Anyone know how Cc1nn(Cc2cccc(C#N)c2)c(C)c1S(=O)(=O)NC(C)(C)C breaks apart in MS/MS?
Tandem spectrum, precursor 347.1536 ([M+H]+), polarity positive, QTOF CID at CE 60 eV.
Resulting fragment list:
Major (>30%): 116.050 [C8H6N+] 89.039 [C7H5+]
